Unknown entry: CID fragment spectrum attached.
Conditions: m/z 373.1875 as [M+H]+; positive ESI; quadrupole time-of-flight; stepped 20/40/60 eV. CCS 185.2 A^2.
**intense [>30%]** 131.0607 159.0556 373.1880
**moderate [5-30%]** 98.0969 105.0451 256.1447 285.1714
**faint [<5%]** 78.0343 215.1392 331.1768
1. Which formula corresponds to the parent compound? C19H24N4O4
2. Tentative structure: CC(=O)N(CC(=O)O)C1CCCN(C(=O)Cc2cn3ccccc3n2)CC1
